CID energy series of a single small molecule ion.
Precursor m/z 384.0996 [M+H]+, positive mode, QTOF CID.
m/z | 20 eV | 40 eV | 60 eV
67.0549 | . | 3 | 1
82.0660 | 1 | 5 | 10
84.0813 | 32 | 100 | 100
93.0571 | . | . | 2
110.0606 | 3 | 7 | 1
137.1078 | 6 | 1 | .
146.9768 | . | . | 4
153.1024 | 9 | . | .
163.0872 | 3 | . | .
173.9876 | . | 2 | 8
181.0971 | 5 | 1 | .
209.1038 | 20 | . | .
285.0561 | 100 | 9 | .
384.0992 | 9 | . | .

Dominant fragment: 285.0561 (C13H15Cl2N2O+) at low energy, 84.0813 (C5H10N+) at high energy.
FORMULA	C16H19Cl2N5O2
SMILES	n1nc(CO)cn1C1CCCN(C(=O)Nc2cc(Cl)c(C)cc2Cl)C1
